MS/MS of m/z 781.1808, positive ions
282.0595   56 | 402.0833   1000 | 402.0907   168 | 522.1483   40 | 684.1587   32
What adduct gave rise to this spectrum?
[2M+Na]+
Assigned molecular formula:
C15H17N5O5S
Assign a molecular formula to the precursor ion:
C30H34N10NaO10S2+
Which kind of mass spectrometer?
Bruker timsTOF Pro 2
Which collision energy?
40 eV
CCS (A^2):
261.6
